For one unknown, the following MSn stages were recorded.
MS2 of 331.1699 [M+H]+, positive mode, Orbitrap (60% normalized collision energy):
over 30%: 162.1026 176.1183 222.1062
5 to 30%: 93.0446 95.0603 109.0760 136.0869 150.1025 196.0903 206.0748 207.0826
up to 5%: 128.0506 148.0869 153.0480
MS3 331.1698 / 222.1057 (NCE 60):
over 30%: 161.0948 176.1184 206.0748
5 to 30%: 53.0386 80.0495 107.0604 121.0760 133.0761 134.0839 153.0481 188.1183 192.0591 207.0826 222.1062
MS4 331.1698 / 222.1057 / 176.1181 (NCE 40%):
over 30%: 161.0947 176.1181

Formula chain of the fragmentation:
C16H23N6S+, minus C5H7N3 gives C11H16N3S+, minus CH2S gives C10H14N3+
Which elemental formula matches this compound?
C16H22N6S
Can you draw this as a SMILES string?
CCc1cc(N2CCN(c3ccnc(C)n3)CC2)nc(SC)n1
